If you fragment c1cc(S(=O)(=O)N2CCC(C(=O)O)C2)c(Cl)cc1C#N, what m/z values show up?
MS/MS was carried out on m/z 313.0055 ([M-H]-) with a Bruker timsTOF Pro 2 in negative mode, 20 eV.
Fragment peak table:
≤ 5 % | 151.0066, 164.0149
5–30 % | 142.0662, 205.0539, 233.0388 [C11H9N2O2S-], 277.0286 [C12H9N2O4S-], 313.0050 [C12H10ClN2O4S-]
> 30 % | 269.0154 [C11H10ClN2O2S-]
Ion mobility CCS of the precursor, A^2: 163.8
